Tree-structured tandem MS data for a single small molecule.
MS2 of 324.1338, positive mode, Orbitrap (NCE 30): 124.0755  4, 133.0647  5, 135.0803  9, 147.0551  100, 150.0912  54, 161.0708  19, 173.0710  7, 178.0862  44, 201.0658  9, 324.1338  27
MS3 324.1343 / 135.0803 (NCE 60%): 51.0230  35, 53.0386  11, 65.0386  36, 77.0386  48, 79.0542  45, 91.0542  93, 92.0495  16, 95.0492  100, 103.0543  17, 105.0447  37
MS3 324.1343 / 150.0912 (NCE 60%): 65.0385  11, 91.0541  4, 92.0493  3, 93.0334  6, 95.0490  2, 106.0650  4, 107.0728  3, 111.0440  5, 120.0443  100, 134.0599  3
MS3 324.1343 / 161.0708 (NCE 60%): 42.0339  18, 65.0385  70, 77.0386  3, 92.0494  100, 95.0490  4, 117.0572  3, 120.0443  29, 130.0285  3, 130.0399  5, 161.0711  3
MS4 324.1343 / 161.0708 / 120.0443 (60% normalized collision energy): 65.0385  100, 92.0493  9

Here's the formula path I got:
C18H18N3O3+, minus C9H6N2O2 gives C9H12NO+
C18H18N3O3+, minus C9H9NO2 gives C9H9N2O+, minus C2H3N gives C7H6NO+
Ion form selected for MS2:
[M+H]+
Formula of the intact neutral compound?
C18H17N3O3
Structure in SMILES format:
COc1ccccc1NC(=O)C(C)n1cnc2ccccc2c1=O
Identity:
N-(2-methoxyphenyl)-2-(4-oxoquinazolin-3(4H)-yl)propanamide
